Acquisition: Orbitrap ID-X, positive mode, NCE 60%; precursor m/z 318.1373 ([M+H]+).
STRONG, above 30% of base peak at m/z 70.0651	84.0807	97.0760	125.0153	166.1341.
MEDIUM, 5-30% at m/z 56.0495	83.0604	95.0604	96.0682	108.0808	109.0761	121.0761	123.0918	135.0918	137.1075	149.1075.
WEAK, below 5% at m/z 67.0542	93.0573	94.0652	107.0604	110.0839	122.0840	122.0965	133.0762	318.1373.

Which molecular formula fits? C17H20ClN3O
Annotated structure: Cn1cncc1C1CCCN(C(=O)Cc2ccccc2Cl)C1
